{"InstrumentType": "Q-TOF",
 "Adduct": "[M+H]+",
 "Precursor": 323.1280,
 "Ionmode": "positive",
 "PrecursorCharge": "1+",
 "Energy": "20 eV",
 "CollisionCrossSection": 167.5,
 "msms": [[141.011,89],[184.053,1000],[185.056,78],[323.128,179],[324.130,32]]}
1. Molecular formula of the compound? C15H19ClN4O2
2. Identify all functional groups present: phenol; tertiary amine; benzene ring; aryl chloride
3. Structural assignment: CN(Cc1cc(O)ccc1Cl)Cc1nnc2n1CCOCC2
